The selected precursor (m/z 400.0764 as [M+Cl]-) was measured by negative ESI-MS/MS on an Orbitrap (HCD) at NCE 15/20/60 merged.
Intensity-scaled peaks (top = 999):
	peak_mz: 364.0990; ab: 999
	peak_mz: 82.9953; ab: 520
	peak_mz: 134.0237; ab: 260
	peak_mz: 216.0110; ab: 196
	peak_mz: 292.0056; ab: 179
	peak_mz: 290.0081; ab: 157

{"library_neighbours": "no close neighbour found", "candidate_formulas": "C21H16FNO4 (+1.8 ppm), C12H26F2NO3PS2 (+2.8 ppm), C11H14F3N7O4 (+2.9 ppm), C10H25Cl2N5O3S (+4.1 ppm), C21H19NO3S (-4.3 ppm); 54 CHNOPSFCl formulas within 5 ppm", "formula": "C21H19NO3S", "fragments": "364.0990 C21H18NO3S-; 134.0237 C7H4NO2-; 82.9953 C4H3S-", "neutral_losses": "ClH (hydrogen chloride) to 364.0990", "smiles": "Cc1ccc(C(=O)COc2cccc(NC(=O)c3cccs3)c2)cc1C"}
